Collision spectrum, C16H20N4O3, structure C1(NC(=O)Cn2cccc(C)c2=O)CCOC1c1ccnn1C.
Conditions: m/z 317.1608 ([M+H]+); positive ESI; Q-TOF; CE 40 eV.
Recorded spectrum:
92.0499 = 48 = C6H6N+, 94.0657 = 11 = C6H8N+, 122.0605 = 100 = C7H8NO+, 150.0554 = 45 = C8H8NO2+
